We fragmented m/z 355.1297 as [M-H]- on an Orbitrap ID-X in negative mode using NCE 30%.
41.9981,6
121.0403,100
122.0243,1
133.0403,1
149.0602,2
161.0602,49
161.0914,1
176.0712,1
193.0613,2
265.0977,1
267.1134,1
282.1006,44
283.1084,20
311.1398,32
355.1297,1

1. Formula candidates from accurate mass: C19H20N2O5 (-0.7 ppm), C16H24ClF3O3 (+1.0 ppm), C25H18F2 (-1.9 ppm), C19H26ClFOS (-2.0 ppm), C10H19F3N8OS (+4.2 ppm); 37 CHNOPSFCl formulas within 5 ppm
2. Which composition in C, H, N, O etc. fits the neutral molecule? C19H20N2O5
3. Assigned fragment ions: 311.1398 C18H19N2O3-, 283.1084 C16H15N2O3-, 282.1006 C16H14N2O3-, 161.0602 C10H9O2-, 121.0403 C6H5N2O-
4. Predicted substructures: carboxylic acid, amide, benzene ring, pyridine
5. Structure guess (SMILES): c1ccc(C(=O)NCc2cc3c(cc2OCC)CC(C)O3)nc1C(=O)O
